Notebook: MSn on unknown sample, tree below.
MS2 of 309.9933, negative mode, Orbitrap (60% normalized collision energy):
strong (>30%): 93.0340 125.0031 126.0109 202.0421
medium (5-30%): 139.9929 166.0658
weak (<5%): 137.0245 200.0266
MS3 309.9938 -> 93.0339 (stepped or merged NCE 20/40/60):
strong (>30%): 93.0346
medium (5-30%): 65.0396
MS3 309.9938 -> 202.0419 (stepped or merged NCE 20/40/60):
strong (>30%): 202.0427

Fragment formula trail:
C13H9ClNO4S- -(C7H4ClNO3S)-> C6H5O-
ADDUCT	[M-H]-
FORMULA	C13H10ClNO4S
SMILES	O=C(O)c1ccc(S(=O)(=O)Nc2ccc(Cl)cc2)cc1
